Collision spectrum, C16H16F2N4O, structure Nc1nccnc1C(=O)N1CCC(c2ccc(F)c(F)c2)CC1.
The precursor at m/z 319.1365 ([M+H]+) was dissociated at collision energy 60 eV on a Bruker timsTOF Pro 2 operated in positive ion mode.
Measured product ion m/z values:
67.0296,9% 69.0452,6% 94.0408,100% 96.0564,34% 127.0361,13%[C7H5F2+] 133.0452,3%[C9H6F+] 141.0507,2%[C8H7F2+] 153.0513,5%[C9H7F2+] 198.1099,12%[C11H14F2N+]
